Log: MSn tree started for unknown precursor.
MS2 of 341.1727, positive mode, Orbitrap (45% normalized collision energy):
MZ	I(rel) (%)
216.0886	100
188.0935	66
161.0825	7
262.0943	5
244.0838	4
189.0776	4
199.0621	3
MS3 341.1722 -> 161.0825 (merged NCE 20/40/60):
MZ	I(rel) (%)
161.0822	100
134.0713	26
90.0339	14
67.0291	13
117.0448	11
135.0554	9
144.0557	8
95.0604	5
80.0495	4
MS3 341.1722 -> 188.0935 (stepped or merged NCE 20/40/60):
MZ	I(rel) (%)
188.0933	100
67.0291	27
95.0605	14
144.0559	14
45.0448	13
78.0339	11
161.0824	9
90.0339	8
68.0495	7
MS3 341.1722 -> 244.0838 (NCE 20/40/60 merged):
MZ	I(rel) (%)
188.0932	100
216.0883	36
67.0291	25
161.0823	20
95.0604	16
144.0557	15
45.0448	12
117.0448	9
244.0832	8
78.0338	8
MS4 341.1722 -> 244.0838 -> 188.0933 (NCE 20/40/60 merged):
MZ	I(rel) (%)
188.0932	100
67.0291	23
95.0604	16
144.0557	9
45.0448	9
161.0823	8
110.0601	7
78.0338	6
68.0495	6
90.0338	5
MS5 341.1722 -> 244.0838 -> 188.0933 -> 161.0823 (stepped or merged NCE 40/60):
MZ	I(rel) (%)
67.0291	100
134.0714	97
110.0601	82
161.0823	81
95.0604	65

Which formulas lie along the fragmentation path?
C17H21N6O2+ -(C8H11NO2)-> C9H10N5+
C17H21N6O2+ -(C6H11N)-> C11H10N5O2+ -(C2O2)-> C9H10N5+ -(CHN)-> C8H9N4+
Which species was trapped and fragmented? [M+H]+. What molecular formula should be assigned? C17H20N6O2. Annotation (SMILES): Cc1cc(Nc2cc(N)ncn2)c(=O)n2c1C(=O)NC21CCCCC1. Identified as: Tomivosertib.
